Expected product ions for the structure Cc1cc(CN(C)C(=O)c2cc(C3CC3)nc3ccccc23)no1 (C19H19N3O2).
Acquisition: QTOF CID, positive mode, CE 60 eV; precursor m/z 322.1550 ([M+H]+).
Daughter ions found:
s, > 30 %: 154.066 [C11H8N+] 167.073 [C12H9N+] 168.081 [C12H10N+] 169.089 [C12H11N+]
m, 5–30 %: 128.050 [C9H6N+] 140.050 [C10H6N+] 143.073 [C10H9N+] 197.108 [C13H13N2+]
CCS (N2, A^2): 178.2
